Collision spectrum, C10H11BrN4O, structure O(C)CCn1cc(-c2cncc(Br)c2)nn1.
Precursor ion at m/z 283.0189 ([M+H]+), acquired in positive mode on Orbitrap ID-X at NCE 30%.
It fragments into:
59.0488	28
118.0521	10
143.0599	4
144.0678	11
156.9518	4
184.9833	4
195.9628	36
196.9706	100
209.9784	3
222.9863	6
223.9942	2
224.9663	5
239.9892	7
283.0190	30
